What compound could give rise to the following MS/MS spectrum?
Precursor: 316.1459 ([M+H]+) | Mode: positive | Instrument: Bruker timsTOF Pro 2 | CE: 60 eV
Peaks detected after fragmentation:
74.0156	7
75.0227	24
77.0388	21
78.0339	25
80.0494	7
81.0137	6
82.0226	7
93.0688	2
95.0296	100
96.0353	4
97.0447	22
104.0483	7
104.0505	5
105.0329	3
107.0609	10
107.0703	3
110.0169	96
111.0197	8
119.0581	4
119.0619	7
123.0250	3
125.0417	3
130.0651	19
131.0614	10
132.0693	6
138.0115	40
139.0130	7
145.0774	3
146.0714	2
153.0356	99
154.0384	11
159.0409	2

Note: [M+H]+ assumed; M = 316.1459 - 1.0073 = 315.1386 Da.
Of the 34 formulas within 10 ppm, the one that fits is C17H18FN3O2 (+1.0 ppm, RDBE 10).
Fragment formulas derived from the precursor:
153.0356 C8H6FO2+, loss of C9H13N3
97.0447 C6H6F+, loss of C11H13N3O2
95.0296 C6H4F+, loss of C11H15N3O2
78.0339 C5H4N+, loss of C12H15FN2O2
75.0227 C6H3+, loss of C11H16FN3O2
Likely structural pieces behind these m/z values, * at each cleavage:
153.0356 *C(=O)c1cc(F)ccc1OC
97.0447 *c1ccc(F)cc1*
95.0296 *c1ccc(F)cc1*
78.0339 *c1ccccn1
Best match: COc1ccc(F)cc1C(=O)NC1CCN(c2ccccn2)C1 [C17H18FN3O2]
